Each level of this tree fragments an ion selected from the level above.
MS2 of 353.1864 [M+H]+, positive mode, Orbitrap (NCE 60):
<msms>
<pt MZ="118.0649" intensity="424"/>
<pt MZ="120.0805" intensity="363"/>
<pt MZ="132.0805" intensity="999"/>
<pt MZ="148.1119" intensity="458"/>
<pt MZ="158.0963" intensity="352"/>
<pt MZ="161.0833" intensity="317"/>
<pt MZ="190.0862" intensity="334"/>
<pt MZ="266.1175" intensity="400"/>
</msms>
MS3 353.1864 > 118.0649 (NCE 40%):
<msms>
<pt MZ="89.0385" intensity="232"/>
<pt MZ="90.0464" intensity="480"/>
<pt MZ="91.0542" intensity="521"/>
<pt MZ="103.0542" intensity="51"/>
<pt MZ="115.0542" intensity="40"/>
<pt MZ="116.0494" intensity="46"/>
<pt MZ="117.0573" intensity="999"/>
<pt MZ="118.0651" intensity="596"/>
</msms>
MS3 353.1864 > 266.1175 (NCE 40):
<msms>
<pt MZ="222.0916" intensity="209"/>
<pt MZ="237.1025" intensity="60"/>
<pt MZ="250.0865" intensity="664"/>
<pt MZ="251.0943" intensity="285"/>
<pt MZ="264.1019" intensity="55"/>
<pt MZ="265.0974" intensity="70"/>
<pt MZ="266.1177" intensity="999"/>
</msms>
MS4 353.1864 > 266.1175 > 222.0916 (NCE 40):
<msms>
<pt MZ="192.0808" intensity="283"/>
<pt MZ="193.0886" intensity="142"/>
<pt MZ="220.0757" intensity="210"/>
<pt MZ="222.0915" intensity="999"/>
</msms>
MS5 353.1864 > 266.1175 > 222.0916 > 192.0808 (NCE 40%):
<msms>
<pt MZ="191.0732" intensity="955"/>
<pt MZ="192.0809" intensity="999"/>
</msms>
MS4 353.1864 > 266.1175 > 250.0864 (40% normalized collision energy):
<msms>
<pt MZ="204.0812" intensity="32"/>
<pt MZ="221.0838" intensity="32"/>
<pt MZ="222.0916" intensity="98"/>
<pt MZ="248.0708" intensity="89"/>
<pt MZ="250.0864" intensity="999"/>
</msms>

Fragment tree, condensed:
C21H25N2O3+ -(C4H9NO)-> C17H16NO2+ -(C2H4O)-> C15H12NO+ -(CH2O)-> C14H10N+
C21H25N2O3+ -(C4H9NO)-> C17H16NO2+ -(CH4)-> C16H12NO2+
Anyone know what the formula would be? C21H24N2O3. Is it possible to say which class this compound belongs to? Aminoquinolines and derivatives. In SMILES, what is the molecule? COc1cc2c(cc1OC)N1C(=O)CC34C=CCN5CCC2C(CC3)C514. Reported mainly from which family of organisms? Apocynaceae.
